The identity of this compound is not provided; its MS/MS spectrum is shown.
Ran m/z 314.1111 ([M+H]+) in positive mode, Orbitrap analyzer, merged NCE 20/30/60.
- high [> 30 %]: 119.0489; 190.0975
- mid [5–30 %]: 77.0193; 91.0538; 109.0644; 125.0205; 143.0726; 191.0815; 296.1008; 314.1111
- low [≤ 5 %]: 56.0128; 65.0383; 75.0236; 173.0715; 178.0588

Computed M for [M+H]+: 314.1111 - 1.0073 = 313.1038
We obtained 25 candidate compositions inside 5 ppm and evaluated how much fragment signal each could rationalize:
C14H14F3N3O2 0.0 ppm, 100%
C12H11N9O2 +0.8 ppm, 92%
C9H12FN9O3 -2.8 ppm, 93%
C10H16N7O3P -4.5 ppm, 92%
C7H11F4N9O +5.0 ppm, 93%
Peak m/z 77.0193 is consistent with C3H3F2+, a subformula of C14H14F3N3O2 but not of C9H12FN9O3.
Most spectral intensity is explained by C14H14F3N3O2; it sits at 0.0 ppm with RDBE 8.
With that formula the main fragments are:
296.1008 C14H13F3N3O+, loss of water (H2O)
190.0975 C10H12N3O+, loss of C4H3F3O
125.0205 C4H4F3O+, loss of C10H11N3O
91.0538 C7H7+, loss of C7H8F3N3O2
77.0193 C3H3F2+, loss of C11H12FN3O2
Can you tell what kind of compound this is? Organoheterocyclic compounds > Azoles > Oxadiazoles
Annotation: Cc1cccc(-c2nc(CNC(=O)CCC(F)(F)F)no2)c1, C14H14F3N3O2
